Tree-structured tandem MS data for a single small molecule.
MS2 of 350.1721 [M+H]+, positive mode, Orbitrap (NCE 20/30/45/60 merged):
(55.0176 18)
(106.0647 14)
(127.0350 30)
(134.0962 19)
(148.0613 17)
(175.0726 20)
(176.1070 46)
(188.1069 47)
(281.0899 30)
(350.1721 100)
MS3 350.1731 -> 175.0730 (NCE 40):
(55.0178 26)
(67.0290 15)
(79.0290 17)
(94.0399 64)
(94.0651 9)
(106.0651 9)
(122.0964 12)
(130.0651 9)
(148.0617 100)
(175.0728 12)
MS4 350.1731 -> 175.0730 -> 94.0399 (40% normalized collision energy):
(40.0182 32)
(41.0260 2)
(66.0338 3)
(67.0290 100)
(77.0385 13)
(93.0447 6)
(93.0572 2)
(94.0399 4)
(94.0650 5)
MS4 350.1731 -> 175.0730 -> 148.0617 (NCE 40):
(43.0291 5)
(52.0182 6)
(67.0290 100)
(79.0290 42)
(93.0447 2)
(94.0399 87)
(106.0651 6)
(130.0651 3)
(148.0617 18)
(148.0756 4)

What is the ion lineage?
C18H20N7O+ -(C11H13NO)-> C7H7N6+ -(C3H3N3)-> C4H4N3+
C18H20N7O+ -(C11H13NO)-> C7H7N6+ -(CHN)-> C6H6N5+
FORMULA: C18H19N7O
SMILES: CCN(C(=O)C1CN(c2cc(-n3cncn3)ncn2)C1)c1ccccc1
